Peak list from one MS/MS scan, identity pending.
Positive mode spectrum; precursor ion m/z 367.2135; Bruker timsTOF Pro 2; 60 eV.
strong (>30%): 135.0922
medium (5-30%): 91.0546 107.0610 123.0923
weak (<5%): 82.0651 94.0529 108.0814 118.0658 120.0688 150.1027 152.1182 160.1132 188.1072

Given [M+H]+, one obtains M = 367.2135 - 1.0073 = 366.2062 Da.
My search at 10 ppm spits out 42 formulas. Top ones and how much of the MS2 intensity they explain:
C14H26N10S -0.1 ppm, 94%
C21H26N4O2 +1.8 ppm, 94%
C17H22N10 +9.1 ppm, 94%
Candidates C21H26N4O2 and C17H22N10 share identical fragment coverage; final call C21H26N4O2 (+1.8 ppm, RDBE 11).
Key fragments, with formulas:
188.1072 C12H14NO+, loss of C9H13N3O
135.0922 C8H11N2+, loss of C13H16N2O2
123.0923 C7H11N2+, loss of C14H16N2O2
120.0688 C7H8N2+, loss of C14H19N2O2
118.0658 C8H8N+, loss of C13H19N3O2
107.0610 C6H7N2+, loss of C15H20N2O2
94.0529 C5H6N2+, loss of C16H21N2O2
91.0546 C7H7+, loss of C14H20N4O2; benzyl/tropylium
82.0651 C5H8N+, loss of C16H19N3O2
Rough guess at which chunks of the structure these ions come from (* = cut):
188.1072 *C(c1ccccc1)N1CCCCC1=O
135.0922 *Cc1cnc2n1CCCC2
123.0923 *c1cnc2n1CCCC2
120.0688 *c1cnc2n1CCCC2
Confirmed: O=C(NCc1cnc2n1CCCC2)C(c1ccccc1)N1CCCCC1=O (C21H26N4O2).
